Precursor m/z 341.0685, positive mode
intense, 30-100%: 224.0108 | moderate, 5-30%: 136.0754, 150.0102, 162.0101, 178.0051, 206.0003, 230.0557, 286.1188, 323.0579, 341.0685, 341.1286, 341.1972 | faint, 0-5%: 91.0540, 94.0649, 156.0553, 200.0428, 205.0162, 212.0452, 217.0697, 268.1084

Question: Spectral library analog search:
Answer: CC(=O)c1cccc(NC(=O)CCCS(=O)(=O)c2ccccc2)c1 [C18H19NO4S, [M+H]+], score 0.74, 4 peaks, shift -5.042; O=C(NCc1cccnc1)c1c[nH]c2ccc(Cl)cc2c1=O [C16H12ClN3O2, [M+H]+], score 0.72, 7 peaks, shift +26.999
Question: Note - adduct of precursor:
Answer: [M+H]+
Question: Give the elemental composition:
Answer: C18H13ClN2O3
Question: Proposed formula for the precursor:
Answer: C18H14ClN2O3+
Question: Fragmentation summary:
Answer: 323.0579 C18H12ClN2O2+; 206.0003 C10H5ClNO2+; 178.0051 C9H5ClNO+; 162.0101 C9H5ClN+; 150.0102 C8H5ClN+; 136.0754 C8H10NO+; 94.0649 C6H8N+
Question: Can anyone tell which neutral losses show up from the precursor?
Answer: H2O (water) to 323.0579
Question: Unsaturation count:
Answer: 13
Question: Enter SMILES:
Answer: O=c1c(C(=O)Nc2ccc(C(C)=O)cc2)c[nH]c2ccc(Cl)cc12
Question: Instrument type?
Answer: Orbitrap ID-X
Question: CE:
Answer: NCE 20/30/60 merged
